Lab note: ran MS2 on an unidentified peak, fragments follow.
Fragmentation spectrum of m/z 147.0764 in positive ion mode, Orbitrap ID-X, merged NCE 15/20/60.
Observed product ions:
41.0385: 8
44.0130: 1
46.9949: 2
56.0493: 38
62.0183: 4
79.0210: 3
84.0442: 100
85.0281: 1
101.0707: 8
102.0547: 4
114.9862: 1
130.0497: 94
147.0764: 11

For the [M+H]+ case the neutral comes to 147.0764 - 1.0073 = 146.0691 Da.
Formula: C5H10N2O3 | error -0.1 ppm | RDBE 2 | only hit within 5 ppm
Here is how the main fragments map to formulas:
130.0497 C5H8NO3+, loss of ammonia (H3N)
101.0707 C4H9N2O+, loss of formic acid (or H2O + CO) (CH2O2)
84.0442 C4H6NO+, loss of CH5NO2
56.0493 C3H6N+, loss of C2H5NO3
41.0385 C3H5+, loss of C2H6N2O3
Proposed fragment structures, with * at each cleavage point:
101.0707 *C(N)CCC(N)=O
56.0493 *CCC(*)N
The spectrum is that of D-glutamine, C5H10N2O3, SMILES C(CC(N)=O)C(N)C(=O)O.
Biosynthetic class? Amino acids and Peptides / Small peptides
Taxonomic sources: Caenorhabditis elegans, Homo sapiens, Solanum lycopersicum, Rheum rhabarbarum and 7 more
